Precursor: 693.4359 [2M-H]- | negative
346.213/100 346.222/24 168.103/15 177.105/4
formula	C19H29N3O3
precursor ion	C38H57N6O6-
smiles	Cc1nn(C)c(C)c1CC(C)C(=O)N1C(C(=O)O)CC2CCCCC21
instrument	Bruker timsTOF Pro 2
collision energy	20/40/60 eV combined
ccs	261.3
